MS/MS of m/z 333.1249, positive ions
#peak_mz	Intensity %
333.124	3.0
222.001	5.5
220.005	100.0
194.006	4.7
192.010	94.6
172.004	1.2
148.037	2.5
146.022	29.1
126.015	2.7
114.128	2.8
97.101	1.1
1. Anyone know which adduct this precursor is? [M+H]+
2. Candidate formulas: C10H23ClFN4O3P (-1.2 ppm), C12H20F4N2O2S (-1.6 ppm), C15H19F3N2OS (+1.8 ppm), C14H17N6O2P (+7.7 ppm); 75 CHNOPSFCl formulas within 10 ppm
3. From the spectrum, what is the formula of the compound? C15H19F3N2OS
4. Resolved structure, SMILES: O=C(CSc1ccc(C(F)(F)F)cn1)NC1CCCCCC1
5. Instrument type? Bruker timsTOF Pro 2
6. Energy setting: 20/40/60 eV combined
7. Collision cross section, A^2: 178.7
